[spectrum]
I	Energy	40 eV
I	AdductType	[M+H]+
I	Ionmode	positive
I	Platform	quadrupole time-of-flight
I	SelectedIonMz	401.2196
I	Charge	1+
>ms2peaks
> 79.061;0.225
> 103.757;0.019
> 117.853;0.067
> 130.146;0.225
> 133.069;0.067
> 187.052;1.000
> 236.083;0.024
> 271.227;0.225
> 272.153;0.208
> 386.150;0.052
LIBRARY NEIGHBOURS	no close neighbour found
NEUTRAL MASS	400.2111
FORMULA	C21H28N4O4
FRAGMENTS	272.153 C16H20N2O2+; 187.052 C10H7N2O2+; 130.146 C7H18N2+
RDBE	10
GROUPS	amide; carbamate; benzene ring; piperidine
SMILES	C1(NC(=O)c2ccccc2-c2nc(C)no2)CCN(C(=O)OC(C)(C)C)C(C)C1
